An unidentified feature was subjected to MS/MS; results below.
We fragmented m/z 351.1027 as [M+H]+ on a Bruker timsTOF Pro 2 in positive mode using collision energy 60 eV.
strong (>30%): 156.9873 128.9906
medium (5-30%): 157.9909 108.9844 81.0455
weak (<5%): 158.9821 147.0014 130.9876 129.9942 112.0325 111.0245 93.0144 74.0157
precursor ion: C16H17ClFN4O2+
fragments: 128.9906 C6H3ClF+; 108.9844 C6H2Cl+
formula: C16H16ClFN4O2
rdbe: 10
smiles: O=C(Cn1cccn1)N1CCN(C(=O)c2ccc(F)cc2Cl)CC1
name: 1-[4-(2-chloro-4-fluorobenzoyl)piperazin-1-yl]-2-(1H-pyrazol-1-yl)ethan-1-one
